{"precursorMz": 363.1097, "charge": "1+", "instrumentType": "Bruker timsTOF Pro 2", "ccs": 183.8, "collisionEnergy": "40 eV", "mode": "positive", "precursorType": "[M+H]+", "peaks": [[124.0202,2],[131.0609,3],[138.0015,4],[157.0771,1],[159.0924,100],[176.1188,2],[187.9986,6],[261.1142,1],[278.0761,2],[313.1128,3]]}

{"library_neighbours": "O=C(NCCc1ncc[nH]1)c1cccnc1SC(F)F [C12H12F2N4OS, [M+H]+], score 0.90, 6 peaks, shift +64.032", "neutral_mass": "362.1013", "formula": "C17H16F2N4OS", "fragments": "313.1128 C16H17N4OS+, 187.9986 C7H4F2NOS+, 138.0015 C6H4NOS+", "name": "N-[3-(1H-1,3-benzodiazol-2-yl)propyl]-2-[(difluoromethyl)sulfanyl]pyridine-3-carboxamide", "smiles": "O=C(NCCCc1nc2ccccc2[nH]1)c1cccnc1SC(F)F"}
